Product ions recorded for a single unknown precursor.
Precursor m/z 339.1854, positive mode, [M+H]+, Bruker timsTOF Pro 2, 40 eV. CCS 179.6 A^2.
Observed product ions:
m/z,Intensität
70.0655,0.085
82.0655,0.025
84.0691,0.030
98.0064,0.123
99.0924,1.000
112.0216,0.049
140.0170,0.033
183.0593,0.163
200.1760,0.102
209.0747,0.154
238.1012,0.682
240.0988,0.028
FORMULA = C16H26N4O2S
GROUPS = amide, tertiary amine, piperazine, thiazole
NAME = N-(butan-2-yl)-2-{4-[3-(1,3-thiazol-5-yl)propanoyl]piperazin-1-yl}acetamide
SMILES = CCC(C)NC(=O)CN1CCN(C(=O)CCc2cncs2)CC1
